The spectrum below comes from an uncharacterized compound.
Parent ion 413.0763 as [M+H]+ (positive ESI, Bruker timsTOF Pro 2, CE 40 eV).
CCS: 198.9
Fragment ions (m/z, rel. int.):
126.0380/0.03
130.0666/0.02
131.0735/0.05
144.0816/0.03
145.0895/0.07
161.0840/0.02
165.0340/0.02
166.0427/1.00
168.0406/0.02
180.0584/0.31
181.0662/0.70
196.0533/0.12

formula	C18H21ClN2O3S2
smiles	CC(=O)NCCc1ccc(S(=O)(=O)N2CC(C)(C)c3c(Cl)cccc32)s1
